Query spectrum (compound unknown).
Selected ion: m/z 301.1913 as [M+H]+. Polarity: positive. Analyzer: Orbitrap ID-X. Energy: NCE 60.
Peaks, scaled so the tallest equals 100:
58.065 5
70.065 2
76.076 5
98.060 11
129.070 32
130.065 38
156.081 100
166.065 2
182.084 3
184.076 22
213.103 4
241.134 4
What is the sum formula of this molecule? C18H24N2O2
Enter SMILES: CC(C)OCCCN1C(=O)CCC1c1c[nH]c2ccccc12
